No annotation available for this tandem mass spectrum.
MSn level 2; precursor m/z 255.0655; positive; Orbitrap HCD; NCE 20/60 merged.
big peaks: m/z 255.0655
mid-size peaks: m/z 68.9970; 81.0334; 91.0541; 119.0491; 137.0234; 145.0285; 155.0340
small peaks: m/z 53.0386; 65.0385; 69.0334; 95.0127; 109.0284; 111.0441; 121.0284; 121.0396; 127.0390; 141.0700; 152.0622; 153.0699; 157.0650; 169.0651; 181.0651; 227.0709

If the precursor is [M+H]+, then M = 255.0655 - 1.0073 = 254.0582 Da.
Mass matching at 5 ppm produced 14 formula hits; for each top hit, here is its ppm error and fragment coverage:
C6H12FN4O4P +0.8 ppm, 99%
C15H10O4 +1.2 ppm, 99%
C12H11FO5 -3.3 ppm, 93%
C10H11ClN4O2 +4.6 ppm, 67%
Tie-break: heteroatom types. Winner C15H10O4 (+1.2 ppm, RDBE 11); runner-up C6H12FN4O4P needs more element kinds.
Annotated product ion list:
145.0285 C9H5O2+, loss of C6H6O2
119.0491 C8H7O+, loss of C7H4O3
65.0385 C5H5+, loss of C10H6O4
Possible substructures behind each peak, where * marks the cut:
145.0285 *c1ccc2c(=O)cc(*)oc2c1
Metabolite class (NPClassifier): Shikimates and Phenylpropanoids / Flavonoids / Flavones
Natural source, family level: Fabaceae
Answer: 7,4'-Dihydroxyflavone; C15H10O4; O=c1cc(-c2ccc(O)cc2)oc2cc(O)ccc12
